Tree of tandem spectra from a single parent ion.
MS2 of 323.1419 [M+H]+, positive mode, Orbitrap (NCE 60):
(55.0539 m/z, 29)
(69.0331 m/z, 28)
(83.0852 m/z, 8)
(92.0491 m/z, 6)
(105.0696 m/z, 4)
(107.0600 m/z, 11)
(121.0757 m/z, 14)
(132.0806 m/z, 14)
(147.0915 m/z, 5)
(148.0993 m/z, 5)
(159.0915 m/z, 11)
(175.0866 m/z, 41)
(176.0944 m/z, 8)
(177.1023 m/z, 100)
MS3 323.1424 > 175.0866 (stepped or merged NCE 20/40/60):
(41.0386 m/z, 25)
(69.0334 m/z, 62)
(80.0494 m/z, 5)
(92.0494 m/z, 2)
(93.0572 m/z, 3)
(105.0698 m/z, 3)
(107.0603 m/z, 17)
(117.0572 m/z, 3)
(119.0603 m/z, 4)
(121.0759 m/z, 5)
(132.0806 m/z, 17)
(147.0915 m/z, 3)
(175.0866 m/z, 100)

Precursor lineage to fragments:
C16H23N2O3S+ -(C6H12O2S)-> C10H11N2O+
formula: C16H22N2O3S
smiles: O=C1CCCN1c1ccc(NS(=O)(=O)C2CCCCC2)cc1
